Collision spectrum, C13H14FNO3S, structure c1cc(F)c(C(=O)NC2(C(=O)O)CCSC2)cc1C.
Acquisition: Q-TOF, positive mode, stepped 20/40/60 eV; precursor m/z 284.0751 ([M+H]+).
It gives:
mz,intensity,formula
83.030,10,
102.038,4,C4H8NS+
109.046,32,C7H6F+
137.041,100,
238.071,13,C12H13FNOS+
CCS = 158.5
